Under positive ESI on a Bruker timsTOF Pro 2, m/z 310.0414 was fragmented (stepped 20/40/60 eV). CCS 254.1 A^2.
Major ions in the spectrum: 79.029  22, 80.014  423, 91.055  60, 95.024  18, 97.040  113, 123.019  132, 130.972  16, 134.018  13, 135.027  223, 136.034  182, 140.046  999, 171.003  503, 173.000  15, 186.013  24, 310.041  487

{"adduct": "[M+H]+", "formula": "C13H12ClN3O2S", "smiles": "O=C(NC1CCCc2sc(Cl)cc21)c1ccc(=O)[nH]n1"}
